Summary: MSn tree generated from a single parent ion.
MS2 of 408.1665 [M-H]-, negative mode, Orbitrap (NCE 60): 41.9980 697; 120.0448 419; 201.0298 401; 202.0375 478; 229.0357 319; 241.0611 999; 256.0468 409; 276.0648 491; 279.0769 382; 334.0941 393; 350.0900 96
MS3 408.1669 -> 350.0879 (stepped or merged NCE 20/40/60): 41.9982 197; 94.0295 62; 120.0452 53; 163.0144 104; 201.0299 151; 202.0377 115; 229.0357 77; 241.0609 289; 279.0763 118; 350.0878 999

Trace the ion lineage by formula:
C21H22N5O4- -(C4H10)-> C17H12N5O4-
1. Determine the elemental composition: C21H23N5O4
2. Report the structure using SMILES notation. CCOc1cc(Nc2nc(=O)[nH]nc2C)c(OCC)cc1NC(=O)c1ccccc1
